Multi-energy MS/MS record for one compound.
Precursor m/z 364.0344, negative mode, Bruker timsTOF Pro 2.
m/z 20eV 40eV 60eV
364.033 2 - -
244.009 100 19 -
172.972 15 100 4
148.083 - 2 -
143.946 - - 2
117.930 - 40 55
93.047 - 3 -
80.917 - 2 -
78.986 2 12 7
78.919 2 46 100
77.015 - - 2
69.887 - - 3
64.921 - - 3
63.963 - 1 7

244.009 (C8H11BrN3O-) is most intense at low collision energy but is overtaken by 78.919 (Br-) at high collision energy.
Which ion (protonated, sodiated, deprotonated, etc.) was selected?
[M-H]-
What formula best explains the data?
C12H20BrN3O3S
Structure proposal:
CCc1n[nH]c(C(=O)N(CC)C(C)CS(C)(=O)=O)c1Br
